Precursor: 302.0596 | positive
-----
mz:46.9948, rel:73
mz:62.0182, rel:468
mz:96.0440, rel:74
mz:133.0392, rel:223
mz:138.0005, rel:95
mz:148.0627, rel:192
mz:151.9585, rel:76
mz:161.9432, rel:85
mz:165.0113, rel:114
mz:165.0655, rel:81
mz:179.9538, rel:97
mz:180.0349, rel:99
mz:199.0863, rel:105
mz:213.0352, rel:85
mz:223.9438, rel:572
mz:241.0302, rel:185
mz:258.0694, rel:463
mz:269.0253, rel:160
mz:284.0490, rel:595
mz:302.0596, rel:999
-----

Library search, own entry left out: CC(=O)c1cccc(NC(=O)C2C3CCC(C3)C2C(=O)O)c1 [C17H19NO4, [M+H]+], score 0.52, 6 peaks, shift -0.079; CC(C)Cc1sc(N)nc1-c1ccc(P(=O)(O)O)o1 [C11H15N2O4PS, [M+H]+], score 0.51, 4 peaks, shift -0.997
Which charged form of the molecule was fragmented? [M+H]+
Which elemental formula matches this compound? C14H11N3O3S
Identify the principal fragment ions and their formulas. 284.0490 C14H10N3O2S+; 258.0694 C13H12N3OS+; 133.0392 C7H5N2O+
Any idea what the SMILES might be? COc1ccc2nc(Sc3ncccc3C(=O)O)[nH]c2c1
Instrument: Orbitrap ID-X
CE: merged NCE 20/30/60
